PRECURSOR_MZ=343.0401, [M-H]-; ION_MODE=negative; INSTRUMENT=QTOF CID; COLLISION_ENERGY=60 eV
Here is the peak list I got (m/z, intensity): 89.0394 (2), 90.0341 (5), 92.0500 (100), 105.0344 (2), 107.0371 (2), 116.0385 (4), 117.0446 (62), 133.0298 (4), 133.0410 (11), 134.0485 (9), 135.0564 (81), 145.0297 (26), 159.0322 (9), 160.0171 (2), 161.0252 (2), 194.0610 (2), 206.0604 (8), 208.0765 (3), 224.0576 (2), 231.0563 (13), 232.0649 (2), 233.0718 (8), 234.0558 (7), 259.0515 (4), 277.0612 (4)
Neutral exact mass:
344.0467
Annotated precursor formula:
C16H11N2O5S-
Fragment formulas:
145.0297 C9H5O2-, 135.0564 C7H7N2O-, 134.0485 C7H6N2O-, 133.0410 C7H5N2O-, 117.0446 C7H5N2-, 116.0385 C7H4N2-, 92.0500 C6H6N-, 90.0341 C6H4N-
Write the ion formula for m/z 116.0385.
C7H4N2-
What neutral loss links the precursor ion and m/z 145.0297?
C7H6N2O3S
Best-fit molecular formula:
C16H12N2O5S
Hydrogen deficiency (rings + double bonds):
12
Moieties:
amide; aniline nitrogen; sulfonamide; benzene ring
Assigned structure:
c1c(S(=O)(=O)Nc2ccc(C(N)=O)cc2)ccc2oc(=O)ccc12
Chemical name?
4-(2-oxo-2H-chromene-6-sulfonamido)benzamide
